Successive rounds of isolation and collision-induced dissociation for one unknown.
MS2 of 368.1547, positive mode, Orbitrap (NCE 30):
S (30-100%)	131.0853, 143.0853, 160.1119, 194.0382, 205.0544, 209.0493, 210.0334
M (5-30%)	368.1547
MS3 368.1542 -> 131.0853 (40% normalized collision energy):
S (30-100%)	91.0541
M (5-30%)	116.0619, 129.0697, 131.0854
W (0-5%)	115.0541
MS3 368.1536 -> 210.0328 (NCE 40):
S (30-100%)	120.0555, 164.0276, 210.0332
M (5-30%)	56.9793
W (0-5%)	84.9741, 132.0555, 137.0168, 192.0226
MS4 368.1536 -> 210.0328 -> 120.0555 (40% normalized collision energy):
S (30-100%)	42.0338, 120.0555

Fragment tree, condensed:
C19H22N5OS+ -(C9H11N5OS)-> C10H11+
{"adduct": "[M+H]+", "formula": "C19H21N5OS", "smiles": "Cn1cc(-c2nc(C(=O)N3CC(CN)C(c4ccccc4)C3)cs2)cn1"}
